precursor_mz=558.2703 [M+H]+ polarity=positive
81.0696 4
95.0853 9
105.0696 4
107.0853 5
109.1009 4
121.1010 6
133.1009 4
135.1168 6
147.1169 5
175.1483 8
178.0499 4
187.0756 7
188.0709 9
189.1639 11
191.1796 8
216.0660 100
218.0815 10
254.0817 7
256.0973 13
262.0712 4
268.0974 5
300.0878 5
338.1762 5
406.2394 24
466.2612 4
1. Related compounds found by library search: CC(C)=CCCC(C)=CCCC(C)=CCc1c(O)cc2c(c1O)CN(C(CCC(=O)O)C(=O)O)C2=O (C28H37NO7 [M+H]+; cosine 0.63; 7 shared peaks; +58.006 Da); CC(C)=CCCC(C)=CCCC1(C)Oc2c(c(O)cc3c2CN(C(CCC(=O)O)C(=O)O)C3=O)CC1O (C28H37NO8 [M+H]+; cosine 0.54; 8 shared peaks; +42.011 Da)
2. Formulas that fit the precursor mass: C30H39NO9 (+1.0 ppm), C27H31F4N9 (-1.5 ppm), C30H43Cl2F2NO2 (-1.6 ppm); 160 CHNOPSFCl formulas within 5 ppm
3. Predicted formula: C30H39NO9
4. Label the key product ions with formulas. 406.2394 C26H32NO3+; 256.0973 C15H14NO3+; 218.0815 C12H12NO3+; 216.0660 C12H10NO3+; 189.1639 C14H21+; 188.0709 C11H10NO2+; 175.1483 C13H19+; 95.0853 C7H11+
5. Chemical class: Carboxylic acids and derivatives / Amino acids, peptides, and analogues
6. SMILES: CC(=O)OC1CCC2(C)C(CCC(C)C23Cc2c(O)cc4c(c2O3)CN(C(CCC(=O)O)C(=O)O)C4=O)C1(C)C
7. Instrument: Orbitrap ID-X
8. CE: NCE 60%
